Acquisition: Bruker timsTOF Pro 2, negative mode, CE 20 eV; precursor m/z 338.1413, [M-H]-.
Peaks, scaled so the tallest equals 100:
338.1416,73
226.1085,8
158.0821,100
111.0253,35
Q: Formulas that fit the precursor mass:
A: C17H22FNO5 (+1.1 ppm), C18H18FN5O (-2.8 ppm), C20H22ClN3 (-4.9 ppm), C11H20F3N7S (+9.7 ppm); 46 CHNOPSFCl formulas within 10 ppm
Q: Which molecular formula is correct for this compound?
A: C17H22FNO5
Q: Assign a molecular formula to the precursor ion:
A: C17H21FNO5-
Q: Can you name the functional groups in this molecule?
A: carboxylic acid, amide, benzene ring, aryl fluoride
Q: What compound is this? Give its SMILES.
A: O=C(O)CN(C(=O)CCCOc1ccccc1F)C1CCOCC1
